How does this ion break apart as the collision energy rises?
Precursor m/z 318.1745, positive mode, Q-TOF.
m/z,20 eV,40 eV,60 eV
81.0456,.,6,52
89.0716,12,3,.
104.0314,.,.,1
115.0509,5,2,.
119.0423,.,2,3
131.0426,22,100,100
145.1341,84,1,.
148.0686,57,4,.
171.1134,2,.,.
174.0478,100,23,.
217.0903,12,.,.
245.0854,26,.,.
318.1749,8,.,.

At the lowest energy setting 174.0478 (C6H6F2N3O+) is the base peak; at the highest, 131.0426 (C5H5F2N2+) is.
1. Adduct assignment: [M+H]+
2. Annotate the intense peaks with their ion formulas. 245.0854 C9H11F2N4O2+; 217.0903 C8H11F2N4O+; 174.0478 C6H6F2N3O+; 148.0686 C5H8F2N3+; 145.1341 C7H17N2O+; 131.0426 C5H5F2N2+; 89.0716 C3H9N2O+
3. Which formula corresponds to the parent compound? C13H21F2N5O2
4. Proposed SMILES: N(C(=O)NCc1nccn1C(F)F)C(C)C(=O)NC(C)(C)C
